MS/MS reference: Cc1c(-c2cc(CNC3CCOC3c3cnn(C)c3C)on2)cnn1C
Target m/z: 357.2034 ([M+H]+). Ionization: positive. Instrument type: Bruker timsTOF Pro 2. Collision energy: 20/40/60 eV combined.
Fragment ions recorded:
109.077 50 C6H9N2+
148.088 18 C8H10N3+
164.119 8 C9H14N3+
165.105 10 C9H13N2O+
261.135 23 C13H17N4O2+
327.193 16 C17H23N6O+
339.193 32 C18H23N6O+
357.204 100 C18H25N6O2+
